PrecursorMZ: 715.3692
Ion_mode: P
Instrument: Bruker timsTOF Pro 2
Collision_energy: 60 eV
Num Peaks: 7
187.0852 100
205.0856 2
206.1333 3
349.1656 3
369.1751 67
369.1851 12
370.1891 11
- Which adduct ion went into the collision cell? [2M+Na]+
- Chemical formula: C19H26N2O4
- Functional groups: carboxylic acid, amide, benzene ring
- Suggested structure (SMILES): CNC(=O)c1ccc(C)c(NC(=O)CC2(CC(=O)O)CCCCC2)c1
